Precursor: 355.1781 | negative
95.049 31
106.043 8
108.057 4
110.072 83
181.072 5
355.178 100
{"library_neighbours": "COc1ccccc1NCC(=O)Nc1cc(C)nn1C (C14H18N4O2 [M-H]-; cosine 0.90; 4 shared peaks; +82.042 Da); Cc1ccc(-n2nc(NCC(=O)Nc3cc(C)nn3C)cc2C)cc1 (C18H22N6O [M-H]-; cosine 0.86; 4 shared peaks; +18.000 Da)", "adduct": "[M-H]-", "candidate_formulas": "C19H24N4O3 (+1.5 ppm), C17H34Cl2O3 (-8.8 ppm), C16H25F5N2O (-9.3 ppm); 52 CHNOPSFCl formulas within 10 ppm", "formula": "C19H24N4O3", "precursor_ion": "C19H23N4O3-", "groups": "amide; methoxy; benzene ring; pyrazole", "smiles": "COc1cccc(CC(NC(=O)C(=O)Nc2cc(C)nn2C)C2CC2)c1", "instrument": "Bruker timsTOF Pro 2", "collision_energy": "20/40/60 eV combined", "ccs": "190.9"}
